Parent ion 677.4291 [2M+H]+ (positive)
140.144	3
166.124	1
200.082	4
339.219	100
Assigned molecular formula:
C20H26N4O
Identify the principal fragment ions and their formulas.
339.219 C20H27N4O+, 200.082 C11H10N3O+, 140.144 C9H18N+
Compound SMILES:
Cn1cc(NC(=O)N2CCC3(CCCCC3)C2)c(-c2ccccc2)n1
Putative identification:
N-(1-methyl-3-phenyl-1H-pyrazol-4-yl)-2-azaspiro[4.5]decane-2-carboxamide
Instrument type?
Bruker timsTOF Pro 2
Energy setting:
40 eV
CCS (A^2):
267.4
